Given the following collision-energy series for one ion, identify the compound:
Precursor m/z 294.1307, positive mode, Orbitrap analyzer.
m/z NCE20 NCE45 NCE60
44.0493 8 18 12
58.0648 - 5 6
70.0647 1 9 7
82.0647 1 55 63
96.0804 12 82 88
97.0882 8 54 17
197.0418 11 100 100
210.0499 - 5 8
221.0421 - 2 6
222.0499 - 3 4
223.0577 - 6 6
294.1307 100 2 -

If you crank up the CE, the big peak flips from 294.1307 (C19H20NS+) to 197.0418 (C13H9S+).
- How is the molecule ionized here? [M+H]+
- Identify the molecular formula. C19H19NS
- Classification: 1-benzothiopyrans
- Elucidated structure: CN1CCC(=C2c3ccccc3Sc3ccccc32)CC1
- What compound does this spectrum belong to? pimethixene
